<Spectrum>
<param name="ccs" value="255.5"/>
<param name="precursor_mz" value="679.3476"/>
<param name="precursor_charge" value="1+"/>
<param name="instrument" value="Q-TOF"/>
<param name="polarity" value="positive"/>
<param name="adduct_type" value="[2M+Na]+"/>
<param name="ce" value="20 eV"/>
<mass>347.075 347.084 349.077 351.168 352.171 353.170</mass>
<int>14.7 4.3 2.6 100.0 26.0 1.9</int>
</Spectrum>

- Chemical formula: C19H24N2O3
- Which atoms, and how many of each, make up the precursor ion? C38H48N4NaO6+
- Note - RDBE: 9
